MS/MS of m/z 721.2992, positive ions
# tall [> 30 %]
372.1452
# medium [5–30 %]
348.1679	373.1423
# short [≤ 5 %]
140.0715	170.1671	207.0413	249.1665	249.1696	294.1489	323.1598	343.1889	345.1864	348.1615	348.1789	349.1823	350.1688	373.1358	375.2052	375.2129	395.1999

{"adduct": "[2M+Na]+", "formula": "C19H19N5O2", "precursor_ion": "C38H38N10NaO4+", "smiles": "CCNC(=O)c1ccc(NC(=O)c2ccccc2-n2ccnn2)c(C)c1", "instrument": "Bruker timsTOF Pro 2", "collision_energy": "stepped 20/40/60 eV", "ccs": "204.9"}
